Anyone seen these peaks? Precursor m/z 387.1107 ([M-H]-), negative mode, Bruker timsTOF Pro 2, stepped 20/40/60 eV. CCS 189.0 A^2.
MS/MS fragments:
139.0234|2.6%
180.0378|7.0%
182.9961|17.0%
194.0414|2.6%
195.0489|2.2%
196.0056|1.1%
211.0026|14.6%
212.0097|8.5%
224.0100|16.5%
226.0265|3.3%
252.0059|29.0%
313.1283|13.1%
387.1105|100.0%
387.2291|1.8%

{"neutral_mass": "388.1169", "formula": "C19H18F2N4OS", "precursor_ion": "C19H17F2N4OS-", "fragments": "252.0059 C10H4F2N3OS-; 224.0100 C9H4F2N3S-; 212.0097 C8H4F2N3S-", "smiles": "[nH]1nc(SCC(=O)NCCCc2ccccc2)nc1-c1cc(F)cc(F)c1"}
